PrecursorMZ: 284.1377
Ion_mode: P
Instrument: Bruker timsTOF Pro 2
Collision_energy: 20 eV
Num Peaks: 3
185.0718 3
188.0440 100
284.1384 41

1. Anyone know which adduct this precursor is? [M+Na]+
2. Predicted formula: C14H19N3O2
3. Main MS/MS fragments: 188.0440 C7H7N3NaO2+; 185.0718 C11H9N2O+
4. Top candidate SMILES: COc1cncc(C(=O)N2CC(C)(C)C2C2CC2)n1
